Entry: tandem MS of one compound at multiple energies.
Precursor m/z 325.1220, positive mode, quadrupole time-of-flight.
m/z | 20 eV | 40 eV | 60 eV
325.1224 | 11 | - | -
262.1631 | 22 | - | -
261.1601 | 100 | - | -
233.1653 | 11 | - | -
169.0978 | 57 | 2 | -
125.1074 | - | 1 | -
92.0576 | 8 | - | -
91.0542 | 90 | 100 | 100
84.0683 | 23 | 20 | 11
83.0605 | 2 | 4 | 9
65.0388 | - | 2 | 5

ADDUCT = [M+H]+
FRAGMENTS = 169.0978 C8H13N2O2+; 91.0542 C7H7+; 84.0683 C4H8N2+
FORMULA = C15H20N2O4S
SMILES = O=C1OCCC1N1CCN(S(=O)(=O)Cc2ccccc2)CC1
NAME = 3-(4-phenylmethanesulfonylpiperazin-1-yl)oxolan-2-one
